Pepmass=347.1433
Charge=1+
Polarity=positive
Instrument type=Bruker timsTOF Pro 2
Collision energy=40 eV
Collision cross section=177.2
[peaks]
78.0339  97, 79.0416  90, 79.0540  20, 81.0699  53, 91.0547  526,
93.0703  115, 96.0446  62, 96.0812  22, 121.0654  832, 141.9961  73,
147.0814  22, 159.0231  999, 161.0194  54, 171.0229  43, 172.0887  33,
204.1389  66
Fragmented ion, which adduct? [M+H]+
Q: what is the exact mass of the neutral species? 346.1351
Give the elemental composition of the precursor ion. C18H23N2O3S+
Formula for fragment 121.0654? C8H9O+
Molecular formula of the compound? C18H22N2O3S
Propose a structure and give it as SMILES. COc1ccccc1C1(CNS(=O)(=O)c2cccnc2)CCCC1
